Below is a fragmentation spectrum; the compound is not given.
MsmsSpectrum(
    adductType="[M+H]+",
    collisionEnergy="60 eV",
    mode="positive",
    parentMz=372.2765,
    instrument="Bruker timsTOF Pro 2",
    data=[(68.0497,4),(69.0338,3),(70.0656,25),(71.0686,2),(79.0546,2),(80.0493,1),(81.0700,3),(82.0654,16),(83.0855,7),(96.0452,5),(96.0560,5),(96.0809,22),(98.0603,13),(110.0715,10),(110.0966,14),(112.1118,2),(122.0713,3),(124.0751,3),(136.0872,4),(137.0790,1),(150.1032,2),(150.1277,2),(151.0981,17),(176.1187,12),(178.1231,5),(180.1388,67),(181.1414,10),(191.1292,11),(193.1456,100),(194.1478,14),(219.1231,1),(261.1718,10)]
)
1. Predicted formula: C21H33N5O
2. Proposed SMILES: C1CC1n1cnnc1C1CCN(C(=O)C2CCN(C3CCCCC3)C2)CC1
3. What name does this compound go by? 1-(1-cyclohexylpyrrolidine-3-carbonyl)-4-(4-cyclopropyl-4H-1,2,4-triazol-3-yl)piperidine
